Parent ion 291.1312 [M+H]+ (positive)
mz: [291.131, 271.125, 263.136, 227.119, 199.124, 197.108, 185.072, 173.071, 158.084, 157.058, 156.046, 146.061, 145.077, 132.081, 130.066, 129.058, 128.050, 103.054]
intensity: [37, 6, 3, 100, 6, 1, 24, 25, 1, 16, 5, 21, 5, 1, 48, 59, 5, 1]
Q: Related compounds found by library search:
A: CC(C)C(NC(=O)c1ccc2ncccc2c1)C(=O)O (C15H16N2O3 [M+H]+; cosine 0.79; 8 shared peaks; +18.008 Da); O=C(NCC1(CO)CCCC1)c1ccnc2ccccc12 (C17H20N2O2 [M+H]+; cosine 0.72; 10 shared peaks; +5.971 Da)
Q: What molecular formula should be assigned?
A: C16H16F2N2O
Q: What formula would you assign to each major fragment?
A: 227.119 C14H15N2O+, 185.072 C11H9N2O+, 173.071 C10H9N2O+, 130.066 C9H8N+, 129.058 C6H8FNO+
Q: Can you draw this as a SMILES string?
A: O=C(NCCC1CC(F)(F)C1)c1ccnc2ccccc12
Q: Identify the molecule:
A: N-[2-(3,3-difluorocyclobutyl)ethyl]quinoline-4-carboxamide
Q: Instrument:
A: Bruker timsTOF Pro 2
Q: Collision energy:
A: 40 eV
Q: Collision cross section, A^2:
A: 172.0
